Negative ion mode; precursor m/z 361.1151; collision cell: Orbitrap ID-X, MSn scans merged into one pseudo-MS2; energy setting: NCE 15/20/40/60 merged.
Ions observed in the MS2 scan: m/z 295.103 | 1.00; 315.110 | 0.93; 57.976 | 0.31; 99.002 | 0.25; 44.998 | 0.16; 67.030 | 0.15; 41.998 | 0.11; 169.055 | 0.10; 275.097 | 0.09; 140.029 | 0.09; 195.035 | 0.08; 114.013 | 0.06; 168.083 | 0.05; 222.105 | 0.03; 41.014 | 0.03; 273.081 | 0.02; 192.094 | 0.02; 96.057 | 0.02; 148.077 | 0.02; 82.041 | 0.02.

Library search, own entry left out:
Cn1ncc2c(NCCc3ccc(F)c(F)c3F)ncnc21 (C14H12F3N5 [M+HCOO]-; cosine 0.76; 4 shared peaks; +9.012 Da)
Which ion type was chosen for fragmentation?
[M+HCOO]-
Computed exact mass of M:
316.1169
Candidate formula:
C13H18F2N4OS
IHD?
6
What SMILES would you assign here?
Cc1nnc(N2CC(NC(=O)C3CCC(F)(F)CC3)C2)s1
